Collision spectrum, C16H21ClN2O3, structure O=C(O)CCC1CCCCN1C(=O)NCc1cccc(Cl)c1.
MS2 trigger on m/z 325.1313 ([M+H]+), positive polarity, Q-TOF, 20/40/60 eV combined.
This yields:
140.1073  100, 158.1180  49, 125.0154  6, 122.0967  6, 325.1320  5, 81.0701  5, 138.0915  4, 96.0816  4
Ion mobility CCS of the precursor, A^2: 177.7
